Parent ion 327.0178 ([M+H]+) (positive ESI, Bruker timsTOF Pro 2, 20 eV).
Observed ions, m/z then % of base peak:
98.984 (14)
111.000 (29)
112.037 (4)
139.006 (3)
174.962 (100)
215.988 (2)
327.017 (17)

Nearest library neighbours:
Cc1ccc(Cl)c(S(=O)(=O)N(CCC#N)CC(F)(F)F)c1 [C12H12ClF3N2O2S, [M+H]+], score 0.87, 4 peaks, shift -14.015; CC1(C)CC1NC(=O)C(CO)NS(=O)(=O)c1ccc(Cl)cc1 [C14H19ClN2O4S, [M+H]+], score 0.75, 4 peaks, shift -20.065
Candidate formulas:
C11H10ClF3N2O2S (+0.5 ppm), C10H10F3N2O3PS (+1.0 ppm), C11H12F2O5S2 (+3.4 ppm), C10H8F2O10 (+6.0 ppm); 110 CHNOPSFCl formulas within 10 ppm
Determine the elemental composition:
C11H10ClF3N2O2S
Major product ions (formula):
174.962 C6H4ClO2S+; 112.037 C3H5F3N+
Which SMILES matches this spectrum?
N#CCCN(CC(F)(F)F)S(=O)(=O)c1ccc(Cl)cc1
